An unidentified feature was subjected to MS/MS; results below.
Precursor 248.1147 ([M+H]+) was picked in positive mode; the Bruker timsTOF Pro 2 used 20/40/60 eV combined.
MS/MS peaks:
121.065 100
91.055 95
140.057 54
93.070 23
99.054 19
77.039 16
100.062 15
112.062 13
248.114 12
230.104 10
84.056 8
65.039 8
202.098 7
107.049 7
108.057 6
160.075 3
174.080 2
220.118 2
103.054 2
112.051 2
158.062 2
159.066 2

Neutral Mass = 247.1069
Precursor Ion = C11H14N5O2+
Fragments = 140.057 C4H6N5O+; 121.065 C8H9O+; 91.055 C7H7+
Diagnostic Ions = 77.039 = phenyl
Formula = C11H13N5O2
Rdbe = 8
Groups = amide; benzene ring
Smiles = c1cc(C)ccc1OCC(=O)Nc1nnn(C)n1
